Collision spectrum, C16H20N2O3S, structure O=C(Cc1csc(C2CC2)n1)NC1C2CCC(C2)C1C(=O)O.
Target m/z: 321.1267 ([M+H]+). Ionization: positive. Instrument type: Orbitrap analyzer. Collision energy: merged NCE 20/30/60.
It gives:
{"mzs": [67.0540, 70.9947, 93.0333, 121.0647, 138.0371, 165.0481, 303.1163, 321.1268], "intensities": [24, 33, 32, 81, 100, 70, 72, 82], "assignment": ["C5H7+", "", "C6H5O+", "C8H9O+", "C7H8NS+", "C8H9N2S+", "C16H19N2O2S+", "C16H21N2O3S+"]}
